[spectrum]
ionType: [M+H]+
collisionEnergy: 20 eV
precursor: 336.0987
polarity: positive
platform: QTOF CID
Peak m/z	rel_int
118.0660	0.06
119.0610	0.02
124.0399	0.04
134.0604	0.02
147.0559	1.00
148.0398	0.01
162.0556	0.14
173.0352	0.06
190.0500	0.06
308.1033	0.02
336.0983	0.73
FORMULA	C18H13N3O4
SMILES	O=C(O)C1CN(C(=O)c2cc(-c3ccncc3)on2)c2ccccc21
